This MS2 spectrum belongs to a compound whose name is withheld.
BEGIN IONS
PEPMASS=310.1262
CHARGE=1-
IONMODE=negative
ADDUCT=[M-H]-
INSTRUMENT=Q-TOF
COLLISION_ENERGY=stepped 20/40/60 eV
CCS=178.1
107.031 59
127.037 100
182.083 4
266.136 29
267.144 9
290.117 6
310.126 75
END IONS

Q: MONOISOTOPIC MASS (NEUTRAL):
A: 311.1333
Q: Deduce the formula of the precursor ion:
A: C16H18F2NO3-
Q: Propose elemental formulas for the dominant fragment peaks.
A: 266.136 C15H18F2NO-, 182.083 C9H12NO3-, 127.037 C7H5F2-
Q: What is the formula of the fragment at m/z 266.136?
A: C15H18F2NO-
Q: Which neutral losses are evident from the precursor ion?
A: CO2 (carbon dioxide) to 266.136
Q: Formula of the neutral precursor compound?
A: C16H19F2NO3
Q: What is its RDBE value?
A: 7
Q: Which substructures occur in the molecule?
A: carboxylic acid; amide; benzene ring; piperidine; aryl fluoride
Q: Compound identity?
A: 3-[1-(2,5-difluoro-4-methylbenzoyl)piperidin-2-yl]propanoic acid
Q: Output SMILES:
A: Cc1cc(F)c(C(=O)N2CCCCC2CCC(=O)O)cc1F
